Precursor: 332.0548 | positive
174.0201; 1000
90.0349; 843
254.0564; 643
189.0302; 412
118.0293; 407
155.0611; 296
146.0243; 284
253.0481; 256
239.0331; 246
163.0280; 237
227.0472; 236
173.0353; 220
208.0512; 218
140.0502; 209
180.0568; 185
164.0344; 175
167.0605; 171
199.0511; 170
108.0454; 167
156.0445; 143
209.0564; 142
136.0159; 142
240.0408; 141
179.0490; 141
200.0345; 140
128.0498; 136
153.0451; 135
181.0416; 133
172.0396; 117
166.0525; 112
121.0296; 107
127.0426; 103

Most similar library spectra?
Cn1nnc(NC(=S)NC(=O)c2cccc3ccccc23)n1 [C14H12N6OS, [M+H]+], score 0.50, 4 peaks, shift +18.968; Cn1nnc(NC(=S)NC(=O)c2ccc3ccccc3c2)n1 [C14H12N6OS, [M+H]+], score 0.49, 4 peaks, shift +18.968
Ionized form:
[M+H]+
MONOISOTOPIC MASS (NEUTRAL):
331.0472
Proposed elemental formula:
C14H10ClN5O3
Annotated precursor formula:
C14H11ClN5O3+
Assign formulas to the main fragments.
200.0345 C11H6NO3+, 199.0511 C11H7N2O2+, 189.0302 C9H5N2O3+, 174.0201 C9H4NO3+, 173.0353 C9H5N2O2+
Which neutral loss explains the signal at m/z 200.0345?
C3H5ClN4
Substructures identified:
carboxylic acid, benzene ring, pyrimidine
Compound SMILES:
Cn1nncc1C=C(Cl)c1nc2cc(C(=O)O)ccc2c(=O)[nH]1
Instrument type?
Bruker timsTOF Pro 2
Energy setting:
60 eV
CCS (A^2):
183.8
